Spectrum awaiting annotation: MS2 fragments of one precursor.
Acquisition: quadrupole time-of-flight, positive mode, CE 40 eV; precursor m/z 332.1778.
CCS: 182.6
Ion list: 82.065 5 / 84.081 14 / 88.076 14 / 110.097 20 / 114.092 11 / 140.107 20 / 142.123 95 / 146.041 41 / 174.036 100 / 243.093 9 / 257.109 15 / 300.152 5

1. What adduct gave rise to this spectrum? [M+H]+
2. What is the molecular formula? C18H22FN3O2
3. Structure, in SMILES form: COCCN1CCC(NC(=O)c2cnc3c(F)cccc3c2)CC1
4. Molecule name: 8-fluoro-N-[1-(2-methoxyethyl)piperidin-4-yl]quinoline-3-carboxamide
